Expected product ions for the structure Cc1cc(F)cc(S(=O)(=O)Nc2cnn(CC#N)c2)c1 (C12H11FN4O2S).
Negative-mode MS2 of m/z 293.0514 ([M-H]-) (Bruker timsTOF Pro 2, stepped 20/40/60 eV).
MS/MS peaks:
strong (>30%): 109.0464 173.0078 253.0329 293.0517
medium (5-30%): 89.0405 125.0412
weak (<5%): 266.0398
CCS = 164.0
